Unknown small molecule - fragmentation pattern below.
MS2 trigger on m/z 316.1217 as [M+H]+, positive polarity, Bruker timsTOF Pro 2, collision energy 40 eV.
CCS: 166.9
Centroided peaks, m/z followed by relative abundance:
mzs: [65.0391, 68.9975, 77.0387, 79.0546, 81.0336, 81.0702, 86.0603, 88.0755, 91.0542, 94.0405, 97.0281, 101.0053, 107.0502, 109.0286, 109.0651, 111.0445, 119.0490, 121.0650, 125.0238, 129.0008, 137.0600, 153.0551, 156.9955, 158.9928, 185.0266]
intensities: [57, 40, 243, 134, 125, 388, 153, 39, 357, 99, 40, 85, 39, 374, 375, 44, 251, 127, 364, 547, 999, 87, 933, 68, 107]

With [M+H]+ as the ion type, we get M = 316.1217 - 1.0073 = 315.1144.
Only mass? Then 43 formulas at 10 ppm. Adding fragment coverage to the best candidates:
C12H15F2N5O3 +0.4 ppm, 71%
C14H21NO5S +1.2 ppm, 95%
C16H18N3O2P +2.4 ppm, 80%
C12H18FN5O2S -6.7 ppm, 73%
C13H22N3O2PS -8.3 ppm, 72%
Most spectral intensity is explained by C14H21NO5S; it sits at +1.2 ppm with RDBE 5.
Interpretation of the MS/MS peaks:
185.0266 C8H9O3S+, loss of C6H13NO2
137.0600 C8H9O2+, loss of C6H13NO3S
121.0650 C8H9O+, loss of C6H13NO4S
119.0490 C8H7O+, loss of C6H15NO4S
109.0651 C7H9O+, loss of C7H13NO4S
91.0542 C7H7+, loss of C7H15NO5S
88.0755 C4H10NO+, loss of C10H12O4S
86.0603 C4H8NO+, loss of C10H14O4S
77.0387 C6H5+, loss of C8H17NO5S; phenyl
Output: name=4-(2,5-diethoxybenzenesulfonyl)morpholine; formula=C14H21NO5S; smiles=CCOc1ccc(OCC)c(S(=O)(=O)N2CCOCC2)c1
